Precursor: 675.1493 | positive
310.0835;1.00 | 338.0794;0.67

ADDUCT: [2M+H]+
NEUTRAL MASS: 337.0708
FORMULA: C12H14F3N3O3S
SMILES: CCC1C(=O)NCCN1S(=O)(=O)c1ccc(C(F)(F)F)nc1
INSTRUMENT: Bruker timsTOF Pro 2
COLLISION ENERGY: 40 eV
CCS: 223.5
